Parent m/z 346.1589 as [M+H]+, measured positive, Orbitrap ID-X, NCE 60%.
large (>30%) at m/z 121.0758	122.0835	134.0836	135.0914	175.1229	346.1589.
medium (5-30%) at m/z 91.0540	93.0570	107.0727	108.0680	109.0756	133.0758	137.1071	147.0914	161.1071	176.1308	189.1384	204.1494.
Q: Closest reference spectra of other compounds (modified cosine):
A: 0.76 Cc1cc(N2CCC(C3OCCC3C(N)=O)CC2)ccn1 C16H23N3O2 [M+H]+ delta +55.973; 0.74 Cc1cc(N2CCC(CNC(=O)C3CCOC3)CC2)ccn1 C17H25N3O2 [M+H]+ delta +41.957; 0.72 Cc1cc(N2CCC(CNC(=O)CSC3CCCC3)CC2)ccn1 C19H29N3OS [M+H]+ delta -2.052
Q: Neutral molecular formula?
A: C18H23N3O2S
Q: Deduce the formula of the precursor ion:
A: C18H24N3O2S+
Q: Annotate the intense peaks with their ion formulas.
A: 175.1229 C11H15N2+; 135.0914 C8H11N2+; 134.0836 C8H10N2+; 122.0835 C7H10N2+; 121.0758 C7H9N2+
Q: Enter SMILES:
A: Cc1cc(N2CCC(CNS(=O)(=O)c3ccccc3)CC2)ccn1
